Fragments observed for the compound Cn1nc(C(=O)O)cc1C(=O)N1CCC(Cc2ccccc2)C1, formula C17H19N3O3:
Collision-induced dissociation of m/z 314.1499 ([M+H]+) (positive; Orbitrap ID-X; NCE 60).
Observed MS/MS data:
strong, 30-100%: [81.0446 [C4H5N2+]	91.0541 [C7H7+]	117.0699 [C9H9+]]
medium, 5-30%: [54.0338 [C3H4N+]	105.0699 [C8H9+]	137.0346 [C6H5N2O2+]	143.0856 [C11H11+]	145.1013 [C11H13+]	153.0295 [C6H5N2O3+]	160.1122 [C11H14N+]	182.0563 [C7H8N3O3+]	314.1505 [C17H20N3O3+]]
